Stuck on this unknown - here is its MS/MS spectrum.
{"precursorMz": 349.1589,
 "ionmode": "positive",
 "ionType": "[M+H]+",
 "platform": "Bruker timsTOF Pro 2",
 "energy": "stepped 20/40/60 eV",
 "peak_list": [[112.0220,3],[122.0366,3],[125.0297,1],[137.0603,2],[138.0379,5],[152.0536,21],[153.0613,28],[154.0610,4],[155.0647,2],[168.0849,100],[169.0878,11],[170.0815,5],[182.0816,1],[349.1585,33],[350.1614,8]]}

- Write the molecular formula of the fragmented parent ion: C18H25N2O3S+
- Formula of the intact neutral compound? C18H24N2O3S
- What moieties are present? amide; methoxy; benzene ring; thiazole
- Connectivity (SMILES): COc1ccccc1OCC(=O)NC(C)c1nc(C(C)(C)C)cs1
